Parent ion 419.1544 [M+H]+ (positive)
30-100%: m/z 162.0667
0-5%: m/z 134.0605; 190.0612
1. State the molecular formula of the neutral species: C23H22N4O2S
2. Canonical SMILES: Cc1ccc(Sc2ccc(NC(=O)Cc3c(C)[nH]c4ccnn4c3=O)cc2)c(C)c1
3. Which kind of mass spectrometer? Bruker timsTOF Pro 2
4. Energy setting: 40 eV
5. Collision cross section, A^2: 208.0
